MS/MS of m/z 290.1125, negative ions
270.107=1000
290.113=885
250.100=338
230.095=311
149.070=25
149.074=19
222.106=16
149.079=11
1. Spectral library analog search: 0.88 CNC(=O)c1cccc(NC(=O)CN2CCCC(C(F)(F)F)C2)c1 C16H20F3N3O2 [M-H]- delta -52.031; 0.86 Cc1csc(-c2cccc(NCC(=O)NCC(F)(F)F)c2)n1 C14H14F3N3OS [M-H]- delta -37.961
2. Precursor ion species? [M-H]-
3. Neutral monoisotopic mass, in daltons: 291.1195
4. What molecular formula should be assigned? C12H16F3N3O2
5. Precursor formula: C12H15F3N3O2-
6. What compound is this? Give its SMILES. C1CCN(C(=O)c2cn(C)c(=O)[nH]2)CC1CC(F)(F)F
7. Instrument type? Bruker timsTOF Pro 2
8. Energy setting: 20 eV
9. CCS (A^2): 165.5
